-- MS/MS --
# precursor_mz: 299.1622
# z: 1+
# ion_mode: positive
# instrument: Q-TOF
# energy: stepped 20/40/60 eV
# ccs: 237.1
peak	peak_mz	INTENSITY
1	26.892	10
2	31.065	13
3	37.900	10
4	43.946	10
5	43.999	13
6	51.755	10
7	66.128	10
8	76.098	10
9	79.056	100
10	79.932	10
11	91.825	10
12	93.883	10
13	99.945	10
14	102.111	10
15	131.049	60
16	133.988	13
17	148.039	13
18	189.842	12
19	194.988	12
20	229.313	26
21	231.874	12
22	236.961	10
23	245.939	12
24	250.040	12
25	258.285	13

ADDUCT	[M+H]+
CANDIDATE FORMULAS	C12H27FN2OS2 (+0.1 ppm), C17H21F3O (+1.6 ppm), C15H18N6O (+2.4 ppm), C14H28ClFOS (+5.3 ppm); 30 CHNOPSFCl formulas within 10 ppm
FORMULA	C15H18N6O
PRECURSOR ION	C15H19N6O+
SMILES	CCn1cc(C2OCCC2CNc2cnc(C#N)cn2)cn1
NAME	rac-5-({[(2R,3S)-2-(1-ethyl-1H-pyrazol-4-yl)oxolan-3-yl]methyl}amino)pyrazine-2-carbonitrile
